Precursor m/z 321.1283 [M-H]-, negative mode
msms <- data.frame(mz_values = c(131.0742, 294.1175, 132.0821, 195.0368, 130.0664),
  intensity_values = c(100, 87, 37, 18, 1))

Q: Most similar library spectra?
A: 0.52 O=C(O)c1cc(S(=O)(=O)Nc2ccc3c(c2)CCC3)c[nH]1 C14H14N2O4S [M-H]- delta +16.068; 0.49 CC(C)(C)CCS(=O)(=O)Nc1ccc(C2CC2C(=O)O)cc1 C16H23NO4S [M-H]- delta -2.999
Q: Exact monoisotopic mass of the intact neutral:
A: 322.1351
Q: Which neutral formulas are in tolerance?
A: C16H22N2O3S (+1.4 ppm), C11H17F3N6O2 (-2.9 ppm), C13H20F2N2O5 (+4.8 ppm), C16H25ClF2S (+6.9 ppm); 45 CHNOPSFCl formulas within 10 ppm
Q: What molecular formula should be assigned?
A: C16H22N2O3S
Q: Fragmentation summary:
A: 294.1175 C15H20NO3S-, 132.0821 C9H10N-, 131.0742 C9H9N-
Q: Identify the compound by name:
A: N-[4-(1-cyano-1-methylethyl)phenyl]-1-(oxan-2-yl)methanesulfonamide
Q: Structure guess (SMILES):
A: CC(C)(C#N)c1ccc(NS(=O)(=O)CC2CCCCO2)cc1
Q: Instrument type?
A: Bruker timsTOF Pro 2
Q: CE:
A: 40 eV
Q: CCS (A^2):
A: 183.1
